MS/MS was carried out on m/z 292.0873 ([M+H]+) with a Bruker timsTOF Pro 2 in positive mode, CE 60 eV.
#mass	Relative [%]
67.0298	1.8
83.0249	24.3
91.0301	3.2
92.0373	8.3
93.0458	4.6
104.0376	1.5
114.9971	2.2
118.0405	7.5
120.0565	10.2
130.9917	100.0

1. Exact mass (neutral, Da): 291.0790
2. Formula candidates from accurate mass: C10H18N3O3PS (-2.1 ppm), C12H13N5O2S (+3.5 ppm), C10H15FN3O4P (+5.5 ppm), C11H17NO6S (+8.1 ppm), C7H11F2N9S (-8.9 ppm); 44 CHNOPSFCl formulas within 10 ppm
3. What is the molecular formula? C12H13N5O2S
4. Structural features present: nitrile, sulfonamide, pyridine, pyrazole
5. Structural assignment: CC(C)n1cc(S(=O)(=O)Nc2ccnc(C#N)c2)cn1
